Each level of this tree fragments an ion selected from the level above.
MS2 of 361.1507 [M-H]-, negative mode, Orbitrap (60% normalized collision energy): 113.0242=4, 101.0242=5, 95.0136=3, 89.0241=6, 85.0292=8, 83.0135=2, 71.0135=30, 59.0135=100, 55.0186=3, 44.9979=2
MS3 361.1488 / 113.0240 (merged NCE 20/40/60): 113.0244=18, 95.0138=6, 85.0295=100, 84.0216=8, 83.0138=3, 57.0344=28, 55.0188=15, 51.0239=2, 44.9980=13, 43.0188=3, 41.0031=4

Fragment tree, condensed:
C16H25O9-, minus C11H20O6 gives C5H5O3-
Which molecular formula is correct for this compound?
C16H26O9
Any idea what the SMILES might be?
CC1=C(COC2OC(CO)C(O)C(O)C2O)C(C(CO)C(=O)O)CC1
